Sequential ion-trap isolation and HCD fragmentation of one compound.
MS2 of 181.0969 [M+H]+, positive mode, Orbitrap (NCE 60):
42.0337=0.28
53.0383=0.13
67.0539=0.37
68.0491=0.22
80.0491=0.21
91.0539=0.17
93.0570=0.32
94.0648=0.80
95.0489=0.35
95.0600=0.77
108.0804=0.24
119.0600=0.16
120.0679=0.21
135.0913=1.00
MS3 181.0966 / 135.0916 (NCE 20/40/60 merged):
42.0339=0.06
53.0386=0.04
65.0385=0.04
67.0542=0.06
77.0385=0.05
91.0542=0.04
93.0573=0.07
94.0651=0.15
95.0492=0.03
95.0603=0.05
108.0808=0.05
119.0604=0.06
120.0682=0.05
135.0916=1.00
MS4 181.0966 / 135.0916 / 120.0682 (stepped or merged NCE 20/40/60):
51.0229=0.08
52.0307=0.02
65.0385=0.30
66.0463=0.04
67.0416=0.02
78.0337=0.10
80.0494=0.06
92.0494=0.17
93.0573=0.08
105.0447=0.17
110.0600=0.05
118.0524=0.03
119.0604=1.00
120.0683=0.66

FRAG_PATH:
C9H13N2O2+, minus CH2O2 gives C8H11N2+, minus CH3 gives C7H8N2+
FORMULA: C9H12N2O2
SMILES: Cn1ncc2c1CC(C(=O)O)CC2
